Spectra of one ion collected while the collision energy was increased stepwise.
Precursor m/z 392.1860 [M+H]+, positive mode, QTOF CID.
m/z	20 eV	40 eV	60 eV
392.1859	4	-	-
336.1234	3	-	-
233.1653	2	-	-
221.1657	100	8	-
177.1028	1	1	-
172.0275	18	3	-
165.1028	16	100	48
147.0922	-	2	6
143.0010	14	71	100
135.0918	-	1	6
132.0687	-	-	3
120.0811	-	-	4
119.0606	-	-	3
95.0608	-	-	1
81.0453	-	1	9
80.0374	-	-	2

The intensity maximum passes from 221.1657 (C13H21N2O+) at low energy to 143.0010 (C5H4ClN2O+) at high energy.
- Formula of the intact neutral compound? C19H26ClN5O2
- Canonical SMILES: Cn1cc(Cl)c(C(=O)N2CC3(CCOCC3)C2c2cnn(C(C)(C)C)c2)n1
